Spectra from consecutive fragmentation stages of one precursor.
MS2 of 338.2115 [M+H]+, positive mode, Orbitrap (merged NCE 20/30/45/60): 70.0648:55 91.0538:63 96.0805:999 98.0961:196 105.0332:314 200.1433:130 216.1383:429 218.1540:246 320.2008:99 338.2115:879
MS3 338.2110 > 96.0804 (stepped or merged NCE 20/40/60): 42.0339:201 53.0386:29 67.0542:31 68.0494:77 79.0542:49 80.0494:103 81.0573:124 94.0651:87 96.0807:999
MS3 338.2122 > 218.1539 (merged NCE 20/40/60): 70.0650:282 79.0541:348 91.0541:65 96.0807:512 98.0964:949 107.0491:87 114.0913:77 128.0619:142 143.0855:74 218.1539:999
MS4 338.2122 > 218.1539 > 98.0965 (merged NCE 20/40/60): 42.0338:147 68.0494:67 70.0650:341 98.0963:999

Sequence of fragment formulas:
C22H28NO2+ -(C16H18O2)-> C6H10N+
C22H28NO2+ -(C8H8O)-> C14H20NO+ -(C8H8O)-> C6H12N+
FORMULA: C22H27NO2
CLASS: Organooxygen compounds / Carbonyl compounds
SMILES: CN1C(CC(=O)c2ccccc2)CCCC1CC(O)c1ccccc1
NAME: lobeline
